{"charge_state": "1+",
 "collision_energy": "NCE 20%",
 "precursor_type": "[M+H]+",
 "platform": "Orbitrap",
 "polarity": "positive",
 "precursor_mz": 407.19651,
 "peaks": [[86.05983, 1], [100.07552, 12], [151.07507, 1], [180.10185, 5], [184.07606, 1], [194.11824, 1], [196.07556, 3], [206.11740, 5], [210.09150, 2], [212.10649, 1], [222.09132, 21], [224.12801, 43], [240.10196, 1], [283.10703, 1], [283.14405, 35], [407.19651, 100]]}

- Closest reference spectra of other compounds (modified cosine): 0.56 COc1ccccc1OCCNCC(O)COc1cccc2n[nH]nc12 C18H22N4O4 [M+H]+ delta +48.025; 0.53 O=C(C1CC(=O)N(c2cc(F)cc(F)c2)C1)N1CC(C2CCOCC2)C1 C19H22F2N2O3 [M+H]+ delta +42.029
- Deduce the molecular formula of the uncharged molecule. C24H26N2O4
- How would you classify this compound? Indoles and derivatives / Carbazoles
- What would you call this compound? carvedilol
- Structural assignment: COc1ccccc1OCCNCC(O)COc1cccc2[nH]c3ccccc3c12
